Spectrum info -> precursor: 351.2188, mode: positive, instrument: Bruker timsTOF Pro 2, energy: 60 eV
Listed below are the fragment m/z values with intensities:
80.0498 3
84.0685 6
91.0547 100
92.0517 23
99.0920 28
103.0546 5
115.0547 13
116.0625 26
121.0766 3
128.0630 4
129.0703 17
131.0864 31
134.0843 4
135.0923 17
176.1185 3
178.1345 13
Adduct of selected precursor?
[M+H]+
Composition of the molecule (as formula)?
C21H26N4O
Which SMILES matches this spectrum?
O=C(NC(c1ccccc1)C1CC1)N1CCN(Cc2ccccn2)CC1
